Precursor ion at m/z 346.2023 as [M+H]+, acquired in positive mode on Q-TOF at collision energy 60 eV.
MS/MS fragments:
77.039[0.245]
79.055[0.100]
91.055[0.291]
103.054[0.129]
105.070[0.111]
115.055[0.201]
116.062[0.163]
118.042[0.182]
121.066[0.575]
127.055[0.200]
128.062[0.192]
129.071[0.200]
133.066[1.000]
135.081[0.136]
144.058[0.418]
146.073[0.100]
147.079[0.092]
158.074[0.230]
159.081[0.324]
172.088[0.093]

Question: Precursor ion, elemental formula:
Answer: C20H28NO4+
Question: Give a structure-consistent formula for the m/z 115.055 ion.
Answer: C9H7+
Question: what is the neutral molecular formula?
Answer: C20H27NO4
Question: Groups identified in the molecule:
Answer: amide, alcohol, methoxy, benzene ring
Question: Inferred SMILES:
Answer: COc1ccc(C2(C(=O)N(C)C3COCC3O)CC3(CCC3)C2)cc1
